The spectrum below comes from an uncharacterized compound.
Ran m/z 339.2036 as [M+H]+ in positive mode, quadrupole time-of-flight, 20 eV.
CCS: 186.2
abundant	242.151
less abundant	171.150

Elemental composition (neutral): C16H26N4O4. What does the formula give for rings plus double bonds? 6. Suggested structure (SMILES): CC(O)CN1CCN(CC(=O)NC(=O)NCc2ccco2)C(C)C1.
